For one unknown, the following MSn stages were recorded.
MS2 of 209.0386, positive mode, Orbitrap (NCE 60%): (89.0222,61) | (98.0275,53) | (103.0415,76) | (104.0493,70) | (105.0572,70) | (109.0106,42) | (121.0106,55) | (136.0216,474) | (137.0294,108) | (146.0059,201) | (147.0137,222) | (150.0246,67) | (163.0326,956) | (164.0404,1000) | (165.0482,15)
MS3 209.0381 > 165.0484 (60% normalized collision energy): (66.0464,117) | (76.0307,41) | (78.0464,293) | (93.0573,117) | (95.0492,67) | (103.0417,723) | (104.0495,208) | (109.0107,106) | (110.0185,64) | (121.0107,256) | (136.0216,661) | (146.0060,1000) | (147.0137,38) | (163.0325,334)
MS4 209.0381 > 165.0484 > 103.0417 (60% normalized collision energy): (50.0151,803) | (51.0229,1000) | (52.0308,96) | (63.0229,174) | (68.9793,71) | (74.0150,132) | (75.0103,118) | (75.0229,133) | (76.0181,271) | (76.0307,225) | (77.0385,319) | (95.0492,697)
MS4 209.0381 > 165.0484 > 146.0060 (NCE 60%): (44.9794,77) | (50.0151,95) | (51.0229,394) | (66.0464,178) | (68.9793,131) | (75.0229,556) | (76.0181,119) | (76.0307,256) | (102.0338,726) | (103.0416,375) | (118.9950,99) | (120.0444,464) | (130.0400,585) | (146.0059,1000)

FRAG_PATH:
C9H9N2O2S+ -(CO2)-> C8H9N2S+ -(H5N)-> C8H4NS+
What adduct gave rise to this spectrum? [M+H]+
Formula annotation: C9H8N2O2S
Proposed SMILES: Nc1nc2ccc(CC(=O)O)cc2s1
